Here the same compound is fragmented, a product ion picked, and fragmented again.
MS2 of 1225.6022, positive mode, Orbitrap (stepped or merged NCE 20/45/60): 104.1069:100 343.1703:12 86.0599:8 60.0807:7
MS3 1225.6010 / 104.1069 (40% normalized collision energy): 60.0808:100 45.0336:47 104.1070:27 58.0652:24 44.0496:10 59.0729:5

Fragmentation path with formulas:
C63H85N8O17+, minus C58H71N7O16 gives C5H14NO+
1. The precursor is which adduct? [M]+
2. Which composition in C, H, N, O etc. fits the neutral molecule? C63H85N8O17+
3. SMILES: CCCCCOc1ccc(-c2ccc(-c3ccc(C(=O)NC4CC(O)C(OCC[N+](C)(C)C)NC(=O)C5C(O)C(C)CN5C(=O)C(C(C)O)NC(=O)C(C(O)C(O)c5ccc(O)cc5)NC(=O)C5CC(O)CN5C(=O)C(C(C)O)NC4=O)cc3)cc2)cc1
4. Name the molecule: Rezafungin
